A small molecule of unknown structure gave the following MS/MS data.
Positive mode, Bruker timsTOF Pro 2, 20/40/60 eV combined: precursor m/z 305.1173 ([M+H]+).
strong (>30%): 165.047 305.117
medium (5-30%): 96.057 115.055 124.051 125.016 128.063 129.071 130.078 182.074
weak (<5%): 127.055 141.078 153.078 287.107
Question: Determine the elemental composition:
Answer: C15H17ClN4O
Question: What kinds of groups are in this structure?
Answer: amide; benzene ring; pyrrolidine; aryl chloride
Question: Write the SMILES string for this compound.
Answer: O=C(Cc1nc(C)n[nH]1)N1CCCC1c1ccccc1Cl
